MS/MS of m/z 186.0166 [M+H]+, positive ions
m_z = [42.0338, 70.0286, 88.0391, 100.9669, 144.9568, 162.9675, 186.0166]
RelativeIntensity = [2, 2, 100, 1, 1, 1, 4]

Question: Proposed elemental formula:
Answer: C3H8NO6P
Question: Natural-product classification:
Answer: Amino acids and Peptides / Small peptides
Question: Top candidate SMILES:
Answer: C(=O)(O)C(N)COP(=O)(O)O
Question: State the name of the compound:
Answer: dl-O-Phosphoserine
Question: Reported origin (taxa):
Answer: Escherichia coli, Homo sapiens and 2 more
Question: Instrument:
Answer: Orbitrap ID-X
Question: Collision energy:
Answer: NCE 15%
